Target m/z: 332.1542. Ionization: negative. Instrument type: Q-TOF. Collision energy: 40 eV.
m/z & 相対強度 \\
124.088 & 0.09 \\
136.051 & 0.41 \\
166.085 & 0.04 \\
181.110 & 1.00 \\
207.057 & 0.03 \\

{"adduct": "[M-H]-", "neutral_mass": "333.1601", "formula": "C16H20FN5O2", "fragments": "181.110 C8H13N4O-, 136.051 C6H6N3O-, 124.088 C6H10N3-", "smiles": "n1(C)nc(C)c(NC(=O)CNC(=O)NCc2ccc(F)cc2)c1C"}
